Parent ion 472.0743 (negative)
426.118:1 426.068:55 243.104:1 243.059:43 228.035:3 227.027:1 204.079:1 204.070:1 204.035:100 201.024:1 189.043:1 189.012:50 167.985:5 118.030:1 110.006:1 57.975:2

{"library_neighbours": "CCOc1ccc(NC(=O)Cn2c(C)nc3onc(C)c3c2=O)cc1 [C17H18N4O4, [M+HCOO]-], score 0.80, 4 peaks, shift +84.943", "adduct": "[M+HCOO]-", "candidate_formulas": "C18H13N5O8 (-0.7 ppm), C21H18ClN3O3S (+0.8 ppm), C13H16F3N5O6S (-2.9 ppm), C12H14F4N7O4P (-4.7 ppm); 133 CHNOPSFCl formulas within 5 ppm", "formula": "C21H18ClN3O3S", "neutral_losses": "CH2O2 (formic acid from the adduct) to 426.068", "smiles": "c1cc(NC(=O)Cc2csc3nc(-c4ccc(OC)cc4)cn23)cc(Cl)c1OC", "instrument": "Orbitrap ID-X", "collision_energy": "merged NCE 15/20/60"}
